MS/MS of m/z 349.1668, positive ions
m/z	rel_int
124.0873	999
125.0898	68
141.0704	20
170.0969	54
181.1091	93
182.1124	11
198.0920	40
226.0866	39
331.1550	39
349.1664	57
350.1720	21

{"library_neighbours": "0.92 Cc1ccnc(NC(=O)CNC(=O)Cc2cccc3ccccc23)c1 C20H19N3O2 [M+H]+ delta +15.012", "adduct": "[M+H]+", "neutral_mass": "348.1586", "formula": "C20H20N4O2", "fragments": "226.0866 C14H12NO2+; 198.0920 C13H12NO+; 181.1091 C8H13N4O+; 170.0969 C12H12N+; 124.0873 C6H10N3+", "smiles": "O=C(Cc1cccc2ccccc12)NCC(=O)Nc1cc(C2CC2)n[nH]1", "name": "N-{[(3-cyclopropyl-1H-pyrazol-5-yl)carbamoyl]methyl}-2-(naphthalen-1-yl)acetamide", "instrument": "Bruker timsTOF Pro 2", "collision_energy": "20 eV", "ccs": "188.4"}
